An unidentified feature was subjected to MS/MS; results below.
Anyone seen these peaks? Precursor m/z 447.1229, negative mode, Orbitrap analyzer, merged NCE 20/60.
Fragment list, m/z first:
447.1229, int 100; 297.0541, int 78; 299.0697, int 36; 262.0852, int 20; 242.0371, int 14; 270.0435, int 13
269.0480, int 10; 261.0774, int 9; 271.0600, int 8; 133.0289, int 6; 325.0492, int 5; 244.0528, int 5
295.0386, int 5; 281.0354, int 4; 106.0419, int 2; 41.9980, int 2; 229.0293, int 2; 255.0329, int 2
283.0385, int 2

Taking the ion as [M-H]-, the neutral mass is 447.1229 + 1.0073 = 448.1302 Da.
How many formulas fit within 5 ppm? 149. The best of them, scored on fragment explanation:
C24H21ClN4O3 -0.1 ppm, 100%
C23H21N4O4P +0.3 ppm, 100%
C16H21N10O2PS -1.2 ppm, 100%
Tied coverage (C24H21ClN4O3 / C23H21N4O4P). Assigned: C24H21ClN4O3 | -0.1 ppm | RDBE 16
Reading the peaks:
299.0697 C15H12ClN4O-, loss of C9H8O2
297.0541 C15H10ClN4O-, loss of C9H10O2
270.0435 C14H9ClN3O-, loss of C10H11NO2
269.0480 C15H10ClN2O-, loss of C9H10N2O2
261.0774 C15H9N4O-, loss of C9H11ClO2
Possible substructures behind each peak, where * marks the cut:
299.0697 *N1CCc2c(nc3cc(-c4ccccc4Cl)[nH]n3c2=O)C1
297.0541 *N1CCc2c(nc3cc(-c4ccccc4Cl)[nH]n3c2=O)C1
261.0774 *c1ccccc1-c1cc2nc3c(c(=O)n2[nH]1)CCN(*)C3
Record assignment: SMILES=COc1ccccc1CC(=O)N1CCc2c(nc3cc(-c4ccccc4Cl)[nH]n3c2=O)C1; formula=C24H21ClN4O3
